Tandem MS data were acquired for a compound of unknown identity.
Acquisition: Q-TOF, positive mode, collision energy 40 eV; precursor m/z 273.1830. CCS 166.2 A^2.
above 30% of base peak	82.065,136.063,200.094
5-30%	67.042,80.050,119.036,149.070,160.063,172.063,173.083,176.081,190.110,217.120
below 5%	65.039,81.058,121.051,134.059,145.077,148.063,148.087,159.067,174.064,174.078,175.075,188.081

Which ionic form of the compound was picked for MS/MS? [M+H]+. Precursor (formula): C14H21N6+. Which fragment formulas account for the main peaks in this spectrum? 200.094 C10H10N5+, 82.065 C5H8N+, 67.042 C4H5N+. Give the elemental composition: C14H20N6. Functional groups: primary amine, aniline nitrogen, piperidine, pyrrolidine, pyrazole, pyrimidine. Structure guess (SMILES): N1(c2ncnc3c2cnn3C(C)(C)C)CC2CC2(N)C1.
